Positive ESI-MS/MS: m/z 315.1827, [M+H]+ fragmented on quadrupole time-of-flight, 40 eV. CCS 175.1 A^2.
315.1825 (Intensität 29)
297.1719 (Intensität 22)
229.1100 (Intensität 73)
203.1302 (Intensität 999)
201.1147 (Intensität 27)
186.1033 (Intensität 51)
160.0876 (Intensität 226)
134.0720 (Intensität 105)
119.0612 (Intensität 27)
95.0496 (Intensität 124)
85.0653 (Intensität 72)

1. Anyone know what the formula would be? C17H22N4O2
2. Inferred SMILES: O=C(N1CCN(c2nc3ccccc3[nH]2)CC1)C1(O)CCCC1
